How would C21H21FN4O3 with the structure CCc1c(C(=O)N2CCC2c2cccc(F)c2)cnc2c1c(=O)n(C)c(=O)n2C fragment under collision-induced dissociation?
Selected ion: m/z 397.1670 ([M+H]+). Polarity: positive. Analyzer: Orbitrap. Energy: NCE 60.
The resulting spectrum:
97.045 ... 5, 103.054 ... 4, 104.049 ... 4, 106.065 ... 3, 109.045 ... 6,
123.060 ... 4, 133.076 ... 8, 134.060 ... 26, 135.060 ... 6, 150.055 ... 15,
161.071 ... 86, 162.055 ... 7, 189.066 ... 72, 202.097 ... 6, 218.092 ... 11,
246.087 ... 100
